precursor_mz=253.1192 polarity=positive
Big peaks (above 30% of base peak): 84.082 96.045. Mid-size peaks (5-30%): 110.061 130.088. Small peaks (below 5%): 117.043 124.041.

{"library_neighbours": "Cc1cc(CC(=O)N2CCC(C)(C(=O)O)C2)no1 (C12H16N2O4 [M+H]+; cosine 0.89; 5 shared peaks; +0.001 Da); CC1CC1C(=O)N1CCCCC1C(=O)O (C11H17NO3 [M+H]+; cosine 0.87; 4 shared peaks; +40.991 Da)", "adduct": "[M+H]+", "candidate_formulas": "C13H12N6 (-1.7 ppm), C15H15F3 (-2.6 ppm), C12H16N2O4 (+3.6 ppm), C12H17ClN4 (-8.9 ppm); 15 CHNOPSFCl formulas within 10 ppm", "formula": "C12H16N2O4", "groups": "carboxylic acid, amide, piperidine", "smiles": "Cc1cc(CC(=O)N2CCCCC2C(=O)O)no1", "name": "1-[2-(5-methyl-1,2-oxazol-3-yl)acetyl]piperidine-2-carboxylic acid", "instrument": "Bruker timsTOF Pro 2", "collision_energy": "40 eV"}
